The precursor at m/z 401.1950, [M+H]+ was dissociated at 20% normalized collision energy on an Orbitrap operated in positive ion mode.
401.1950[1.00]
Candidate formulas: C22H23F3N4 (+0.6 ppm), C13H30Cl2N8O2 (+2.1 ppm), C14H22F2N10O2 (-4.5 ppm); 50 CHNOPSFCl formulas within 5 ppm
Which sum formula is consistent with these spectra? C22H23F3N4
Structure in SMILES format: FC(F)(F)c1c(N2CCC(c3ccccc3)CC2)ccn2c(CC3CC3)nnc12
